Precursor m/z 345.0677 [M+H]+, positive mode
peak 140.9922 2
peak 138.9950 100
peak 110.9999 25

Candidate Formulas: C22H13ClO2 (0.0 ppm), C14H17ClN2O4S (+1.9 ppm), C12H22ClO5PS (-2.9 ppm), C9H17FN4O5S2 (-5.9 ppm), C10H13ClN8O2S (+9.7 ppm); 124 CHNOPSFCl formulas within 10 ppm
Formula: C14H17ClN2O4S
Fragments: 138.9950 C7H4ClO+, 110.9999 C6H4Cl+
Rdbe: 7
Smiles: O=C(c1ccc(Cl)cc1)N1CCN(S(=O)(=O)C2COC2)CC1
Instrument: Bruker timsTOF Pro 2
Collision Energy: 40 eV
Ccs: 258.3
